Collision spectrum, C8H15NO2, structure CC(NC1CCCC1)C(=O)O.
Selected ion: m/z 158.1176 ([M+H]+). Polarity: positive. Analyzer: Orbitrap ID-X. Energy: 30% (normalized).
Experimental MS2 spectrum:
- big peaks: 44.049 [C2H6N+] / 69.070 [C5H9+] / 90.055 [C3H8NO2+]
- mid-size peaks: 41.039 [C3H5+] / 80.024 / 158.117 [C8H16NO2+]
- small peaks: 112.112 [C7H14N+]
